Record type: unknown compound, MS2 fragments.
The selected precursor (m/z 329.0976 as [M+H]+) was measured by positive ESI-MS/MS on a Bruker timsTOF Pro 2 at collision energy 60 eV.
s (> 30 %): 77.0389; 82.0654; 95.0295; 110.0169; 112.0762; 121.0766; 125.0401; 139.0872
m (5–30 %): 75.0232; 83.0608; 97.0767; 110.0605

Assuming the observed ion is [M+H]+, M is 329.0976 - 1.0073 = 328.0903 Da.
Accurate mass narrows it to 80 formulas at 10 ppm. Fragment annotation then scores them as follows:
C15H13FN6S -1.0 ppm, 100%
C9H12F4N6O3 -1.2 ppm, 100%
C14H17FN2O4S +3.1 ppm, 100%
Explained-intensity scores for C14H17FN2O4S and C15H13FN6S are indistinguishable; the molecular formula is C14H17FN2O4S (+3.1 ppm, RDBE 7).
Fragment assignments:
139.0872 C7H11N2O+, loss of C7H7FO3S
110.0169 C6H3FO+, loss of C8H15N2O3S
95.0295 C6H4F+, loss of C8H14N2O4S
82.0654 C5H8N+, loss of C9H10FNO4S
77.0389 C6H5+, loss of C8H13FN2O4S; phenyl
Product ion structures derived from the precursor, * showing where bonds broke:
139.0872 *N(C)Cc1c(C)noc1C
110.0169 *Oc1cc(*)ccc1F
95.0295 *c1ccc(F)c(*)c1
The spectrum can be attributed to N-[(3,5-dimethyl-1,2-oxazol-4-yl)methyl]-4-fluoro-3-methoxy-N-methylbenzene-1-sulfonamide, C14H17FN2O4S, COc1cc(S(=O)(=O)N(C)Cc2c(C)noc2C)ccc1F.
